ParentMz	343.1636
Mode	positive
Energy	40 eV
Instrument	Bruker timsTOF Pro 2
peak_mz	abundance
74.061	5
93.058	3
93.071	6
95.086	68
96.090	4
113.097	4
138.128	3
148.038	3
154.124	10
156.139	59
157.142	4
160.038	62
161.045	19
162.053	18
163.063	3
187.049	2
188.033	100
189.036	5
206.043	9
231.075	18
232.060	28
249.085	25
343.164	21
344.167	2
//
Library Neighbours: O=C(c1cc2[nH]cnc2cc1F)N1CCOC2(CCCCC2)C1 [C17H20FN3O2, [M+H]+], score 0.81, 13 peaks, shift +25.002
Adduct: [M+H]+
Formula: C17H21F3N2O2
Smiles: O=C(Cc1cnccc1C(F)(F)F)N1CCOC2(CCCCC2)C1
